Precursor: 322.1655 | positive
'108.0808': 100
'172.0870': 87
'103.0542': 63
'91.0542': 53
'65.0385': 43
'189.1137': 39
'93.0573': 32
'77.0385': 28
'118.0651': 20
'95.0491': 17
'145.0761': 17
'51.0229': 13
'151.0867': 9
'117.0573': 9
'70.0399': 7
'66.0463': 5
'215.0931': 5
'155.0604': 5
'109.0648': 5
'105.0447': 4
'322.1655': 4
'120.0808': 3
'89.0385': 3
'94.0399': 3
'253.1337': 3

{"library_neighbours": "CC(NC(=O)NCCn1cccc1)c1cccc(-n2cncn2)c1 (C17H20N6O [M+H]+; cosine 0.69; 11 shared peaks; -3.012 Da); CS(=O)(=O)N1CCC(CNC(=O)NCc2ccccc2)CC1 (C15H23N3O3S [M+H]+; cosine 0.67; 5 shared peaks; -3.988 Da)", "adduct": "[M+H]+", "formula": "C18H19N5O", "fragments": "172.0870 C10H10N3+; 108.0808 C7H10N+; 103.0542 C8H7+", "smiles": "Cc1cccc(NC(=O)NC(Cn2nccn2)c2ccccc2)c1", "instrument": "Orbitrap ID-X, MSn scans merged into one pseudo-MS2", "collision_energy": "NCE 15/20/40/60 merged"}
